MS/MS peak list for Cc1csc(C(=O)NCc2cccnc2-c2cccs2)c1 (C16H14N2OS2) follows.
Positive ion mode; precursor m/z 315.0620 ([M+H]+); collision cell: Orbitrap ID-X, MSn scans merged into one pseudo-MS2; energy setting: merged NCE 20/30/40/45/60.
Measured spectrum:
44.9793:5  53.0385:11  77.0384:4 [C6H5+]  95.0490:5  97.0105:3 [C5H5S+]  102.0463:3  103.0541:5  117.0572:3  125.0054:25 [C6H5OS+]  130.0650:32  141.0572:8  147.0261:10  172.0216:3 [C10H6NS+]  173.0294:24 [C10H7NS+]  174.0372:100 [C10H8NS+]  315.0621:38 [C16H15N2OS2+]
